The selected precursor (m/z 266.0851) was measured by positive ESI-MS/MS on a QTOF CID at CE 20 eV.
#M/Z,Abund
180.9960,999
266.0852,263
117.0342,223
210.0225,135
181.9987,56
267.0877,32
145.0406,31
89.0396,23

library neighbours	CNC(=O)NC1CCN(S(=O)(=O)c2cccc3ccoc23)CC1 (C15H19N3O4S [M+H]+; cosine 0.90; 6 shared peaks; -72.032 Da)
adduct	[M+H]+
neutral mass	265.0773
candidate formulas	C13H13ClFN3 (-1.4 ppm), C7H14F3NO6 (+1.9 ppm), C13H15NO3S (+2.1 ppm), C10H14ClF2N3O (-5.7 ppm), C11H12FN5S (-7.2 ppm); 20 CHNOPSFCl formulas within 10 ppm
formula	C13H15NO3S
fragments	210.0225 C9H8NO3S+, 180.9960 C8H5O3S+, 117.0342 C8H5O+
groups	sulfonamide; benzene ring; furan
smiles	CCC1CN(S(=O)(=O)c2cccc3ccoc23)C1
